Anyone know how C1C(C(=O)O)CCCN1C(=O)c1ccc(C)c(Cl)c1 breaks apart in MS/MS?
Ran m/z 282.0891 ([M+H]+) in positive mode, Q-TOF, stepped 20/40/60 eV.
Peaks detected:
strong (>30%): 125.016 153.012
medium (5-30%): 89.039 99.000 264.079 282.090
weak (<5%): 112.076 236.085
